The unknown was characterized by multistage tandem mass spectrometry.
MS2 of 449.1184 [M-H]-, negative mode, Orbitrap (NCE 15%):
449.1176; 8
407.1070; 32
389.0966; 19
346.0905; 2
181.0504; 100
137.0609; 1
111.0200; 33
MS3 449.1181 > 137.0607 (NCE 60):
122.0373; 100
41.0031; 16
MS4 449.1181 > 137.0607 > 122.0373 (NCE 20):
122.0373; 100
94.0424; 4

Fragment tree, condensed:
C20H21N2O10- -(C12H12N2O8)-> C8H9O2- -(CH3)-> C7H6O2-
{"formula": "C20H22N2O10", "np_class": "Carbohydrates > Nucleosides", "smiles": "COc1cc(O)cc(C)c1C(=O)OC1C(CO)OC(n2ccc(=O)[nH]c2=O)C1OC(C)=O", "name": "kipukasin B", "reported_from": "Aspergillus versicolor"}
